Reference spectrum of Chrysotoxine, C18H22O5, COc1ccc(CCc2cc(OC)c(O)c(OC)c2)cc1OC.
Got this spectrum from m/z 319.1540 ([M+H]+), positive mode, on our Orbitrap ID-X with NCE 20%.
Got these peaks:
{"mz": 150.067, "i": 3}[C9H10O2+] {"mz": 151.075, "i": 11}[C9H11O2+] {"mz": 165.091, "i": 100}[C10H13O2+] {"mz": 167.070, "i": 2}[C9H11O3+] {"mz": 181.086, "i": 69}[C10H13O3+] {"mz": 319.153, "i": 3}[C18H23O5+]
